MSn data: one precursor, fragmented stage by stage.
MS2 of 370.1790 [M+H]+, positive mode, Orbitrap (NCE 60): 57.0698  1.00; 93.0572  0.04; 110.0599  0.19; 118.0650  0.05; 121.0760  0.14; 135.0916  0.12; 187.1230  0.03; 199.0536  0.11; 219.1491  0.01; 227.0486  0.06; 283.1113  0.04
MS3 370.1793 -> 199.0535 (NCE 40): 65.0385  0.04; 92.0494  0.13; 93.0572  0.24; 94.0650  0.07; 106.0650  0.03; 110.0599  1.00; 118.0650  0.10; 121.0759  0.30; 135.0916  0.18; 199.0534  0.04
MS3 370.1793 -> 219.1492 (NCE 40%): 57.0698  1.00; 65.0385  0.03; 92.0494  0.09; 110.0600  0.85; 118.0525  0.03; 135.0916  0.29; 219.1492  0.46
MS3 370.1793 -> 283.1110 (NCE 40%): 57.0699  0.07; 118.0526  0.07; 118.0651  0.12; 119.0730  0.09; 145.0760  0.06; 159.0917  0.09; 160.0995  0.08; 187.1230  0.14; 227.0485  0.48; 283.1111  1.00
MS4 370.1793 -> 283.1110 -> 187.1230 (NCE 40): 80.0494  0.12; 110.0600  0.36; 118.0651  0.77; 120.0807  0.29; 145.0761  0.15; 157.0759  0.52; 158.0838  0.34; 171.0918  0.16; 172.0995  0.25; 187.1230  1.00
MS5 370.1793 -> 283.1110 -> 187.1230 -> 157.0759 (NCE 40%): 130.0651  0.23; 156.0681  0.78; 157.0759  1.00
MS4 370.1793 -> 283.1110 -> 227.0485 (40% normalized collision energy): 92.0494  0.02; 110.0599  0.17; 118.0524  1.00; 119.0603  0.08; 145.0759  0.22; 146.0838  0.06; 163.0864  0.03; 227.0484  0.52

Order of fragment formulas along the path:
C17H28N3O4S+ -(C9H17NO2)-> C8H11N2O2S+
C17H28N3O4S+ -(C4H9NO3S)-> C13H19N2O+
C17H28N3O4S+ -(C4H9NO)-> C13H19N2O3S+ -(CH4O3S)-> C12H15N2+ -(C2H6)-> C10H9N2+
C17H28N3O4S+ -(C4H9NO)-> C13H19N2O3S+ -(C4H8)-> C9H11N2O3S+
{"formula": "C17H27N3O4S", "smiles": "CC(C)(C)C(=O)N(CCS(=O)(=O)N1CCOCC1)Cc1ccccn1"}
